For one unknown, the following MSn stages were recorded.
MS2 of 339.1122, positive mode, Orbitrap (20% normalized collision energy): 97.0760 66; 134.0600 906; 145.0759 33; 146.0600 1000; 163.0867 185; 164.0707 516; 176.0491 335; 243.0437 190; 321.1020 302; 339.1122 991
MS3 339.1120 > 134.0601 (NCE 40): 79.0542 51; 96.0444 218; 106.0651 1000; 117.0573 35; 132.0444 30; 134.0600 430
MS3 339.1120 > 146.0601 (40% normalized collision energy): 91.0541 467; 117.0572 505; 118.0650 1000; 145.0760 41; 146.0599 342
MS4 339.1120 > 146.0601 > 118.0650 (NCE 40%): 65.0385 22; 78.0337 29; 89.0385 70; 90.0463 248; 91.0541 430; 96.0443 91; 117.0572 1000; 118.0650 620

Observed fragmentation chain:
C14H19N4O4S+ -(C6H11N3O3S)-> C8H8NO+
C14H19N4O4S+ -(C5H11N3O3S)-> C9H8NO+ -(CO)-> C8H8N+
ADDUCT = [M+H]+
FORMULA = C14H18N4O4S
SMILES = Cc1cnn(C)c1S(=O)(=O)NCC(Cc1ccccn1)C(=O)O
